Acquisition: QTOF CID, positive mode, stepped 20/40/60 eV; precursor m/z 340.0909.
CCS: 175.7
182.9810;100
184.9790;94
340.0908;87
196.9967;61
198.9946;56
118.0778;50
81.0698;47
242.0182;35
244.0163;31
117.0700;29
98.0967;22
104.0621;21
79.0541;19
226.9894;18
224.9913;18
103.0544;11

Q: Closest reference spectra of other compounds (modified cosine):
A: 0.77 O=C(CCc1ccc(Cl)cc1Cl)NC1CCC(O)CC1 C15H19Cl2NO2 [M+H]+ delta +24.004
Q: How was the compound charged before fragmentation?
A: [M+H]+
Q: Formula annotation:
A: C16H22BrNO2
Q: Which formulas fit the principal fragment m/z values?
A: 242.0182 C10H13BrNO+; 196.9967 C9H10Br+; 182.9810 C8H8Br+; 118.0778 C9H10+; 117.0700 C9H9+; 104.0621 C8H8+; 98.0967 C6H12N+; 81.0698 C6H9+
Q: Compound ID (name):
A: 3-(4-bromo-3-methylphenyl)-N-(4-hydroxycyclohexyl)propanamide
Q: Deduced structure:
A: Cc1cc(CCC(=O)NC2CCC(O)CC2)ccc1Br
